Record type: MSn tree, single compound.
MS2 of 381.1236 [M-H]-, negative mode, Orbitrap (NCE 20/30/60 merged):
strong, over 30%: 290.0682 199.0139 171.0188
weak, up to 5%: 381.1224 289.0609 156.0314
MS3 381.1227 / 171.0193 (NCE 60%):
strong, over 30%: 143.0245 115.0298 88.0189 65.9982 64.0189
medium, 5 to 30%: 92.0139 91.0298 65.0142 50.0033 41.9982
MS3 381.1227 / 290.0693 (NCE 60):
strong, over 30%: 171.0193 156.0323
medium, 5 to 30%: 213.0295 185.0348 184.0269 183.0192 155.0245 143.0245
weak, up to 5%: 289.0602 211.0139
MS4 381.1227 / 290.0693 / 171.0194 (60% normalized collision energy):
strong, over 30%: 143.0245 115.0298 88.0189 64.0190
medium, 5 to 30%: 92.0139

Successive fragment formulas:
C24H17N2O3-, minus C15H14O gives C9H3N2O2-
C24H17N2O3-, minus C7H7 gives C17H10N2O3-, minus C8H7O gives C9H3N2O2-
Assigned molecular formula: C24H18N2O3. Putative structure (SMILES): N#Cc1c[nH]c2cc(OCc3ccccc3)c(OCc3ccccc3)cc2c1=O.
